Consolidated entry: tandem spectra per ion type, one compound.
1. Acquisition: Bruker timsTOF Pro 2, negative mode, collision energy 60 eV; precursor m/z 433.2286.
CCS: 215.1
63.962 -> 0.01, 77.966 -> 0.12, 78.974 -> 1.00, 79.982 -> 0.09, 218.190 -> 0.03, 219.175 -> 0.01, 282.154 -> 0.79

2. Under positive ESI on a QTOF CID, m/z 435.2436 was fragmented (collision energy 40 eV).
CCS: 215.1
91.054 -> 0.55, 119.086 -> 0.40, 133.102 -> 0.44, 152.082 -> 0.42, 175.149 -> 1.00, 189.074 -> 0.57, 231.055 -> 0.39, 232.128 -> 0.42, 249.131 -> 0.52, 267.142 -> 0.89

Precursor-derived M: 434.2359 from 433.2286 as [M-H]-; 434.2363 from 435.2436 as [M+H]+.
Formula	C22H34N4O3S
Fragments	from the [M-H]- precursor, 282.154 C15H24NO2S-; 79.982 H2NO2S-; 78.974 HNO2S-; 77.966 NO2S-
Smiles	CC(C)c1cc(C(C)C)c(S(=O)(=O)NCc2nnc(C3CCOC3)[nH]2)c(C(C)C)c1
